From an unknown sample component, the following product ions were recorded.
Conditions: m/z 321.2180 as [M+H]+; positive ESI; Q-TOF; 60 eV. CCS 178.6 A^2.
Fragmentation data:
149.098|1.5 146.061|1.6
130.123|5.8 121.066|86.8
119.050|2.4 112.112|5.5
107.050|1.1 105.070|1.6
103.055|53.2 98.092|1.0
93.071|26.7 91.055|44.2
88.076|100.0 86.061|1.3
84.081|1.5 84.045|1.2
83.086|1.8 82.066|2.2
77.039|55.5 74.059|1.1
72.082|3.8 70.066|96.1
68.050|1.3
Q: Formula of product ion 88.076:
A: C4H10NO+
Q: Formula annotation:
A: C18H28N2O3
Q: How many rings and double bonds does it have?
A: 6
Q: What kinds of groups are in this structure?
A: urea; benzene ring
Q: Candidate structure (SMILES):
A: CCOc1ccc(CCNC(=O)N2CCC(C)OC(C)C2)cc1
Q: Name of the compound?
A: rac-(2R,7S)-N-[2-(4-ethoxyphenyl)ethyl]-2,7-dimethyl-1,4-oxazepane-4-carboxamide
